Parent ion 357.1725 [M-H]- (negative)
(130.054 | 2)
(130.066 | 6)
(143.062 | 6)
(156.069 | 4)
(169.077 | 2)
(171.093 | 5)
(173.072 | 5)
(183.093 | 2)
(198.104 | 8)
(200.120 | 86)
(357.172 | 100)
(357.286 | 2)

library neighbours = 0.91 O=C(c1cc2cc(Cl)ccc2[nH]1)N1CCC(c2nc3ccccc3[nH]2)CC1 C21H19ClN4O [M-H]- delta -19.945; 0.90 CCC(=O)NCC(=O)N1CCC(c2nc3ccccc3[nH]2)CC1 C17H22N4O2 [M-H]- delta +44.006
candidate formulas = C11H27FN6O4S (-0.2 ppm), C22H22N4O (+1.2 ppm), C12H31N4O4PS (-1.6 ppm), C16H32F2O2S2 (-3.9 ppm), C15H19FN10 (+5.5 ppm); 59 CHNOPSFCl formulas within 10 ppm
formula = C22H22N4O
groups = amide; benzene ring; indole; piperidine; imidazole
name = 2-[1-(6-methyl-1H-indole-2-carbonyl)piperidin-4-yl]-1H-1,3-benzodiazole
smiles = Cc1ccc2cc(C(=O)N3CCC(c4nc5ccccc5[nH]4)CC3)[nH]c2c1
instrument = Bruker timsTOF Pro 2
collision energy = stepped 20/40/60 eV
ccs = 189.8
